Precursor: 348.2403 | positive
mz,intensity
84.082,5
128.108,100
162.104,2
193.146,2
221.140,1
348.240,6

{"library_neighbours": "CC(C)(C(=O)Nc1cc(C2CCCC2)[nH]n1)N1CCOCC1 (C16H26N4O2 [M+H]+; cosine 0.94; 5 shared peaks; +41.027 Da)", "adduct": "[M+H]+", "formula": "C18H29N5O2", "smiles": "CN(C(=O)C(C)(C)N1CCOCC1)C1CCCN(c2cccnn2)C1", "instrument": "Bruker timsTOF Pro 2", "collision_energy": "20/40/60 eV combined", "ccs": "180.3"}
